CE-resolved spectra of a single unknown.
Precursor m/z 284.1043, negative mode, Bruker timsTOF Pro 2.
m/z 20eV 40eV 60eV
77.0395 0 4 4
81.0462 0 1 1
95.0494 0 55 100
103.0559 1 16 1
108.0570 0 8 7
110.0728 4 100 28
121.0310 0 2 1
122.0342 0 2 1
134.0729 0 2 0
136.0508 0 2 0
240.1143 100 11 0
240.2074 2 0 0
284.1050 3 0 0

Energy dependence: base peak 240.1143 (C14H14N3O-) at low CE -> 95.0494 (C6H7O-) at high CE.
{"adduct": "[M-H]-", "fragments": "240.1143 C14H14N3O-, 110.0728 C5H8N3-, 103.0559 C8H7-, 95.0494 C6H7O-", "formula": "C15H15N3O3", "smiles": "Cc1cc(NC(=O)C2Cc3ccccc3C(=O)O2)n(C)n1"}
